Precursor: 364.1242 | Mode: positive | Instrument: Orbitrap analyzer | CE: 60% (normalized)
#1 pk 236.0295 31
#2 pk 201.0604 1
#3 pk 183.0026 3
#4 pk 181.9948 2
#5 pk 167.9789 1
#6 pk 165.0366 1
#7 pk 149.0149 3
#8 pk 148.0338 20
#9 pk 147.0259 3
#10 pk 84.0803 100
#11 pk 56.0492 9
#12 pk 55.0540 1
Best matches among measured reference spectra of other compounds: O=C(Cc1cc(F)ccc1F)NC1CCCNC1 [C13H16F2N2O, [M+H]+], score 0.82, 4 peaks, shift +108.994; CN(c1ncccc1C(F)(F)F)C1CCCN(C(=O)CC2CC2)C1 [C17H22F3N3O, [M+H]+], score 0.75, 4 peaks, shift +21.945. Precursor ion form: [M+H]+. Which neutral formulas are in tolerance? C18H22ClN3OS (-0.8 ppm), C16H18FN5O2S (+1.1 ppm), C13H22ClF4N3S (+2.8 ppm), C21H15F2N3O (-3.8 ppm), C13H17ClF3N7 (-4.6 ppm); 42 CHNOPSFCl formulas within 5 ppm. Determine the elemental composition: C18H22ClN3OS. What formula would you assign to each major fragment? 236.0295 C12H11ClNS+, 84.0803 C5H10N+, 56.0492 C3H6N+. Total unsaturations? 9. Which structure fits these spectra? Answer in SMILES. C1CCCC(C(=O)NC(C)c2nc(-c3ccc(Cl)cc3)c(C)s2)N1.
